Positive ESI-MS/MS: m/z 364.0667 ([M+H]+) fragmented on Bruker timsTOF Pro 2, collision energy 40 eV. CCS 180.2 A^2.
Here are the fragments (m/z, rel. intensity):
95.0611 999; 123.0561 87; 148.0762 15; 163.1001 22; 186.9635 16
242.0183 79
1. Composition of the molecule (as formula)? C16H18BrN3O2
2. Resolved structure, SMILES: Cn1ccc(CC(=O)N2CC(C)(C)Oc3cc(Br)ccc32)n1
